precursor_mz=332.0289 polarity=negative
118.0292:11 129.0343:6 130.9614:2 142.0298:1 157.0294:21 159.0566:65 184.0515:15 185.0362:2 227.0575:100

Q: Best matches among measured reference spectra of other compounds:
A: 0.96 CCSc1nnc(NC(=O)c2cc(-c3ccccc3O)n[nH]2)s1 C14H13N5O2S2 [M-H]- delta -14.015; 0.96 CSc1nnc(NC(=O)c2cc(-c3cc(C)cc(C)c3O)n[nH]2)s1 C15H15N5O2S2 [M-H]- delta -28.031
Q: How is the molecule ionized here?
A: [M-H]-
Q: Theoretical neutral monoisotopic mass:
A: 333.0354
Q: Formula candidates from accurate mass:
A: C13H11N5O2S2 (+2.3 ppm), C10H17Cl2NO7 (-6.1 ppm), C10H7N9O3S (-9.2 ppm); 97 CHNOPSFCl formulas within 10 ppm
Q: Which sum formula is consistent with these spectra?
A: C13H11N5O2S2
Q: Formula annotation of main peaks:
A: 184.0515 C10H6N3O-; 159.0566 C9H7N2O-
Q: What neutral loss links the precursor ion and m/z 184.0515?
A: C3H4N2OS2
Q: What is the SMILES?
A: c1(NC(=O)c2cc(-c3ccccc3O)n[nH]2)nnc(SC)s1
Q: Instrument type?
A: Bruker timsTOF Pro 2
Q: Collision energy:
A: 40 eV
Q: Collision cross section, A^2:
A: 174.3
